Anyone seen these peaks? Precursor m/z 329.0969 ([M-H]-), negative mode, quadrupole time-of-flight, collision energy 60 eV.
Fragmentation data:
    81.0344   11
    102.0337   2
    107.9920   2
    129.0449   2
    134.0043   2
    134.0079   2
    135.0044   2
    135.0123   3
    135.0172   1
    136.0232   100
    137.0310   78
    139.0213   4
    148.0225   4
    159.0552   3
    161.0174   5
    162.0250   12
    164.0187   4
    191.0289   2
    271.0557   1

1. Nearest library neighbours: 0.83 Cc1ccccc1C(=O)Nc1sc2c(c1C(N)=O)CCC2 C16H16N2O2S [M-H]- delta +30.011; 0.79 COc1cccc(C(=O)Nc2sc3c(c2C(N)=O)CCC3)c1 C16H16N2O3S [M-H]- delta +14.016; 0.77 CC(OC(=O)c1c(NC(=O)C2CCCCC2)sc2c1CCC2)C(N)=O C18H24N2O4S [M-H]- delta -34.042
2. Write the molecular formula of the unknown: C17H18N2O3S
3. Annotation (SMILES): Cc1ccoc1C(=O)Nc1sc2c(c1C(=O)NC1CC1)CCC2
